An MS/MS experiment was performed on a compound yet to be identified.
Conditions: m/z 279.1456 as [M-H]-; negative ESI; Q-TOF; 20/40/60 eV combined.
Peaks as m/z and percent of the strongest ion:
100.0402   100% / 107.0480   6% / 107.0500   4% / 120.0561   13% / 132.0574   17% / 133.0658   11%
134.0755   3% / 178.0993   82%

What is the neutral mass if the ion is [M-H]-? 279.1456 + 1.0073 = 280.1529 Da.
formula_candidates=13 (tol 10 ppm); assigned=C13H20N4O3; error=-2.4 ppm; rdbe=6
Sub-formulas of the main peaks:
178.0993 C9H12N3O-, loss of C4H7NO2
132.0574 C7H6N3-, loss of C6H13NO3
120.0561 C6H6N3-, loss of C7H13NO3
100.0402 C4H6NO2-, loss of C9H13N3O
Parts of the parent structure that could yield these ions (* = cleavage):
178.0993 *Nc1ccc(N2CCOCC2)nc1
100.0402 *C(=O)NCC(C)O
Structure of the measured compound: 3-(2-hydroxypropyl)-1-[6-(morpholin-4-yl)pyridin-3-yl]urea, C13H20N4O3, O=C(NCC(C)O)Nc1ccc(N2CCOCC2)nc1.
